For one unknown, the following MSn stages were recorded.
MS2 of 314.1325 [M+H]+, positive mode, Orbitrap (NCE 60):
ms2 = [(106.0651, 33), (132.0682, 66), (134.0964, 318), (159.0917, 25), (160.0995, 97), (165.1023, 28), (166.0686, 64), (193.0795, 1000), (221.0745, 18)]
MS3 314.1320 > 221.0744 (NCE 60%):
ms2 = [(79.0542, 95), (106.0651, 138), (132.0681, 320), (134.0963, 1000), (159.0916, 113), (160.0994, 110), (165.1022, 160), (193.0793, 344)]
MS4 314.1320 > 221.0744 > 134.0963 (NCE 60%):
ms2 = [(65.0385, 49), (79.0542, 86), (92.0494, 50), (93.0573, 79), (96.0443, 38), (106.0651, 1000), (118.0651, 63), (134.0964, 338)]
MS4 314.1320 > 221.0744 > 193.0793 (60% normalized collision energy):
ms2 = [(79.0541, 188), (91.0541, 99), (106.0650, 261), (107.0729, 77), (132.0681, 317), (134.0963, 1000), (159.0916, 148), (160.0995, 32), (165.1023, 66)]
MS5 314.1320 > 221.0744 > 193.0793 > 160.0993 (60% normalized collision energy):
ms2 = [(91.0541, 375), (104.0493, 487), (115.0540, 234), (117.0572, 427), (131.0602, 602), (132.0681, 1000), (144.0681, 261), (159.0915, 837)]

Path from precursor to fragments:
C17H20N3OS+ -(C6H7N)-> C11H13N2OS+ -(CO)-> C10H13N2S+ -(HS)-> C10H12N2+
1. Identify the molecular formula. C17H19N3OS
2. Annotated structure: Cc1nc(SCC(=O)Nc2ccccc2)nc2c1CCCC2
